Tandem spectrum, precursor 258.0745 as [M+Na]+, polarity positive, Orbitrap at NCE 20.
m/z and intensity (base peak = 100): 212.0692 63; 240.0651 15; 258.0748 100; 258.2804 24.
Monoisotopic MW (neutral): 235.0845. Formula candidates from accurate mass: C9H14FNO5 (-1.4 ppm), C13H9N5 (-2.2 ppm), C12H13NO4 (+3.5 ppm), C10H15F2NOS (+4.4 ppm). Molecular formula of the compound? C12H13NO4. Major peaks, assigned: 240.0651 C12H11NNaO3+, 212.0692 C11H11NNaO2+. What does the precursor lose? H2O (water) to 240.0651, CH2O2 (formic acid (or H2O + CO)) to 212.0692. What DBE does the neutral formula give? 7. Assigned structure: CC(O)(CN1Cc2ccccc2C1=O)C(=O)O.
